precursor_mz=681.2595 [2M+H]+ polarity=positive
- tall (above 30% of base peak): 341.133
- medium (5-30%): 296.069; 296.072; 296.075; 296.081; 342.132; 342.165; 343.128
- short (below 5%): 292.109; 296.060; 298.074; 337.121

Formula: C19H20N2O2S
Precursor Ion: C38H41N4O4S2+
Fragments: 296.075 C17H14NO2S+
Smiles: Cc1ccc(NC(=O)C2CSc3ccccc32)c(C(=O)N(C)C)c1
Instrument: Bruker timsTOF Pro 2
Collision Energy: 20 eV
Ccs: 247.4
